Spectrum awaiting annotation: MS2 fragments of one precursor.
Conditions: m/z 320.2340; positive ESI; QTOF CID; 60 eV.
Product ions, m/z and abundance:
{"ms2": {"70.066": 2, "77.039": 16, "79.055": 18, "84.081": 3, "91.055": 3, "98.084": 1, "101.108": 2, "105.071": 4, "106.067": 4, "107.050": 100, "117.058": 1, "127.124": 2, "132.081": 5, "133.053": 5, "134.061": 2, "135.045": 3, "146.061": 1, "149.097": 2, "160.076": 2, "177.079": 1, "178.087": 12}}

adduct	[M+H]+
formula	C18H29N3O2
smiles	C1CN(C)CCN1CCNC(=O)Cc1ccccc1OC(C)C
